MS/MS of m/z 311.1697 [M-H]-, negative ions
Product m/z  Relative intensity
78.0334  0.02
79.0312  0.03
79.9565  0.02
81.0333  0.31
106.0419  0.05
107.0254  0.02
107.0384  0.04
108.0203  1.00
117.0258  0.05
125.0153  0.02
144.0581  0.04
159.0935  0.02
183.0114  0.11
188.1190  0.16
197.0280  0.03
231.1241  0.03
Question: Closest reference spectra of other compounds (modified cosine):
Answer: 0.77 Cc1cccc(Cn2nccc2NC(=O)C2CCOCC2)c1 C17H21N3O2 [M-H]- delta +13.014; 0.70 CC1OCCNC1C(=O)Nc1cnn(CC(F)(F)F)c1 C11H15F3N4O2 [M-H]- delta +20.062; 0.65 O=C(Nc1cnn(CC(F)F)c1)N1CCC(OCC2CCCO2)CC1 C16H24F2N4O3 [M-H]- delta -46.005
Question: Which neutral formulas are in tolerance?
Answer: C15H22F2N4O (+2.6 ppm), C14H27ClF2N2O (-3.3 ppm), C17H28O3S (+3.4 ppm), C15H30F2S2 (+4.1 ppm), C18H21FN4 (+6.3 ppm); 23 CHNOPSFCl formulas within 10 ppm
Question: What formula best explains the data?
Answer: C15H22F2N4O
Question: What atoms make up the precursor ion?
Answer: C15H21F2N4O-
Question: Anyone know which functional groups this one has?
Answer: urea, pyrazole
Question: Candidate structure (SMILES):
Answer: CC(C)(C)C1=CCN(C(=O)Nc2cnn(CC(F)F)c2)CC1
Question: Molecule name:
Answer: 4-tert-butyl-N-[1-(2,2-difluoroethyl)-1H-pyrazol-4-yl]-1,2,3,6-tetrahydropyridine-1-carboxamide
Question: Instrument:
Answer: Bruker timsTOF Pro 2
Question: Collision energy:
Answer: 60 eV
Question: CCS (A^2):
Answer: 183.6
